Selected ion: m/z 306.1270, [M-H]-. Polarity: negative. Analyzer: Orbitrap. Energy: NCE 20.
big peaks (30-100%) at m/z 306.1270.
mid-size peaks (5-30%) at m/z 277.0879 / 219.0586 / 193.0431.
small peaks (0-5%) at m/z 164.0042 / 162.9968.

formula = C15H21N3O2S
precursor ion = C15H20N3O2S-
fragments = 277.0879 C13H15N3O2S-, 219.0586 C11H11N2OS-, 193.0431 C9H9N2OS-
neutral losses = C4H9NO (morpholine) to 219.0586
groups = tertiary amine; thioether; benzene ring; morpholine; imidazole
smiles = CCOc1ccc2nc(SCCN3CCOCC3)[nH]c2c1
name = Fabomotizole
